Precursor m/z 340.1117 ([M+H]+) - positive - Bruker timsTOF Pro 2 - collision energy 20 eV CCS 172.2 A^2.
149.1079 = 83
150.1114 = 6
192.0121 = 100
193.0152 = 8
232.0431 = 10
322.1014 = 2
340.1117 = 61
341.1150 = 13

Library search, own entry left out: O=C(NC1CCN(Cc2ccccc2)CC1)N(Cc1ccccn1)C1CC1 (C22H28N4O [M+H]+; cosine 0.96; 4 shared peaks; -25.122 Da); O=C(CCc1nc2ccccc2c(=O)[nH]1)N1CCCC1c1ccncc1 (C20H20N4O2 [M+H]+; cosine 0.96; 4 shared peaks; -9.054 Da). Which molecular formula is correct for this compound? C18H17N3O2S. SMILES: O=C(Cc1coc(-c2cccs2)n1)N(Cc1ccccn1)C1CC1.
